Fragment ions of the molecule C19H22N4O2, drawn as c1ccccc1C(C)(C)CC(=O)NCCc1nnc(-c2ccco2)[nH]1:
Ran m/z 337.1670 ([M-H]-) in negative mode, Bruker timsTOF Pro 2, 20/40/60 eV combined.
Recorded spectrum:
picco 177.079: 1.000 [C8H9N4O-]; picco 337.167: 0.594 [C19H21N4O2-]; picco 148.052: 0.222 [C7H6N3O-]
picco 120.057: 0.134 [C6H6N3-]; picco 147.044: 0.097; picco 149.083: 0.039 [C7H9N4-]
picco 160.052: 0.030 [C8H6N3O-]
